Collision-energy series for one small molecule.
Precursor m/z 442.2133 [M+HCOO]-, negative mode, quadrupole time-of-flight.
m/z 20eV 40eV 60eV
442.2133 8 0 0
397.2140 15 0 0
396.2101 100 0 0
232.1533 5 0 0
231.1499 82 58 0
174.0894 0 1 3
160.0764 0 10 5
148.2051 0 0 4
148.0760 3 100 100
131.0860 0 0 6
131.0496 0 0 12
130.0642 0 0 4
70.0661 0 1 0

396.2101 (C23H27FN3O2-) is most intense at low collision energy but is overtaken by 148.0760 (C9H10NO-) at high collision energy.
Which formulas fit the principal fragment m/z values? 396.2101 C23H27FN3O2-, 231.1499 C14H19N2O-, 160.0764 C10H10NO-, 148.0760 C9H10NO-, 131.0496 C9H7O-
Formula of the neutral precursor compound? C23H28FN3O2
Canonical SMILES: O=C(CCc1ccccc1)N1CCCN(C(=O)NCCc2ccc(F)cc2)CC1
